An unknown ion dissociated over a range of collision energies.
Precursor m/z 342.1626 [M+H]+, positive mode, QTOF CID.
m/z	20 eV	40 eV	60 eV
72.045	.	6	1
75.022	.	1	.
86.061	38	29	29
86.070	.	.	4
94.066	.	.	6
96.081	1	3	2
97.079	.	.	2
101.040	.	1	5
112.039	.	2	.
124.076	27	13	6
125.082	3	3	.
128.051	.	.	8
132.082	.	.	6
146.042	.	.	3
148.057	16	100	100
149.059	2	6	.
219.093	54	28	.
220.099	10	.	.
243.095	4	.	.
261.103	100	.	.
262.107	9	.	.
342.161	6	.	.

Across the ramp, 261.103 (C14H14FN2O2+) is the base peak at the low end and 148.057 (C9H7FN+) at the high end.
- Assign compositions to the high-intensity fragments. 261.103 C14H14FN2O2+, 219.093 C12H12FN2O+, 148.057 C9H7FN+, 124.076 C7H10NO+, 86.061 C4H8NO+
- What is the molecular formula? C19H20FN3O2
- Candidate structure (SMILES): Cn1cccc1C1COCCN1C(=O)Cc1c[nH]c2cc(F)ccc12
- Proper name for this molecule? 2-(6-fluoro-1H-indol-3-yl)-1-[3-(1-methyl-1H-pyrrol-2-yl)morpholin-4-yl]ethan-1-one
